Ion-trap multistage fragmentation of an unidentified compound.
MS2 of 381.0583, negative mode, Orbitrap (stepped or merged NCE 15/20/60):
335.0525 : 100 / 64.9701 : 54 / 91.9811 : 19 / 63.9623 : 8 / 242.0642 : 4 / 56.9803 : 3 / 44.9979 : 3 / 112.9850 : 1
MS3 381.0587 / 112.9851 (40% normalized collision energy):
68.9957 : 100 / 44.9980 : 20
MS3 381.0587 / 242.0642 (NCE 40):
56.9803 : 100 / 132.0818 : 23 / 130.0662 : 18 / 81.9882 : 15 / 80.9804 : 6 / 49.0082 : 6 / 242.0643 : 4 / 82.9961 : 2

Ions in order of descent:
C16H17N2O5S2-, minus C2H5NO4S gives C14H12NOS-
Give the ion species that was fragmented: [M+HCOO]-
Which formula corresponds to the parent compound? C15H16N2O3S2
Any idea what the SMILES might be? CNS(=O)(=O)c1csc(C(=O)N2CCc3cccc(C)c32)c1
